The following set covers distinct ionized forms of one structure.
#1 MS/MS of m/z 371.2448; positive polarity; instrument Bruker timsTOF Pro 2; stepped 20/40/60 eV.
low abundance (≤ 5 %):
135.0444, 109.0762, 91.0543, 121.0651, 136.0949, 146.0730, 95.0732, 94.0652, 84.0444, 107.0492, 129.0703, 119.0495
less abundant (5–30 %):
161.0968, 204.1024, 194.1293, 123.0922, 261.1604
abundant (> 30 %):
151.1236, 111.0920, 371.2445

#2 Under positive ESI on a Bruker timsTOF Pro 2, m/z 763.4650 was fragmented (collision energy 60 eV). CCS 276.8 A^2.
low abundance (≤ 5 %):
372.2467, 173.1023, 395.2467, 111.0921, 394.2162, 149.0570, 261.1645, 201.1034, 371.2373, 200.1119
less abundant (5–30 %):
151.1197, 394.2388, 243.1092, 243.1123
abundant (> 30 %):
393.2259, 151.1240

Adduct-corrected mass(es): 370.2375 from 371.2448 as [M+H]+, 370.2379 from 763.4650 as [2M+Na]+.
formula: C21H30N4O2
fragments: from the [2M+Na]+ precursor, 393.2259 C21H30N4NaO2+; 243.1123 C14H15N2O2+; 151.1240 C9H15N2+; 111.0921 C6H11N2+
name: 3-(4-methoxyphenyl)-N-[1-(1,3,5-trimethyl-1H-pyrazol-4-yl)propyl]pyrrolidine-1-carboxamide
smiles: CCC(NC(=O)N1CCC(c2ccc(OC)cc2)C1)c1c(C)nn(C)c1C
